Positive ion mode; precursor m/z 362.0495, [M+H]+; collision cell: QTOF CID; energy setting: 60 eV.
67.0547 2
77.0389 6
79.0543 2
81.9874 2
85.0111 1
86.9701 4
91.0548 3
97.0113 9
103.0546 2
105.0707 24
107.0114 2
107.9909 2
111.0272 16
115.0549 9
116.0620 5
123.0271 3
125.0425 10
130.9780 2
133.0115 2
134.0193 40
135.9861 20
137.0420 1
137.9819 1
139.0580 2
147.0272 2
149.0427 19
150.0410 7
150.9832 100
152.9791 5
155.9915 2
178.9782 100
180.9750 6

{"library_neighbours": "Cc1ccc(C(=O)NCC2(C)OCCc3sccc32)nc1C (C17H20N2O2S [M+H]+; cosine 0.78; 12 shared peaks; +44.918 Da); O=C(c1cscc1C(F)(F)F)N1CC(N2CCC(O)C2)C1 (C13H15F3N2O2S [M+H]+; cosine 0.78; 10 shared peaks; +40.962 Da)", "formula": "C15H14F3NO2S2", "fragments": "178.9782 C6H2F3OS+; 150.9832 C5H2F3S+; 125.0425 C7H9S+", "rdbe": "8", "groups": "amide; thiophene; trifluoromethyl", "smiles": "CC1(CNC(=O)c2ccsc2C(F)(F)F)OCCc2sccc21"}
